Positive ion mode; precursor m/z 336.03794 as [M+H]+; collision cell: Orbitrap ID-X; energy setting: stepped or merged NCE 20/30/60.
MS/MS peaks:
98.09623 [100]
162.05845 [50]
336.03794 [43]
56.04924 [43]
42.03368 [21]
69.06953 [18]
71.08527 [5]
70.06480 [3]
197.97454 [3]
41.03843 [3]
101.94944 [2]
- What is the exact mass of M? 335.0303
- What's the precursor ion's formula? C11H19BrN3O2S+
- Write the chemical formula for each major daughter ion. 162.05845 C6H12NO2S+; 98.09623 C6H12N+; 69.06953 C5H9+; 56.04924 C3H6N+; 42.03368 C2H4N+
- m/z 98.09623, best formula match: C6H12N+
- Neutral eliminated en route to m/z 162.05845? C5H7BrN2
- Which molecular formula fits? C11H18BrN3O2S
- Sum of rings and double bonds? 4
- What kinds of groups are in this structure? sulfonamide, piperidine, pyrazole, aryl bromide
- In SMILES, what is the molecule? C1(C)CCN(S(=O)(=O)n2nc(C)c(Br)c2C)CC1
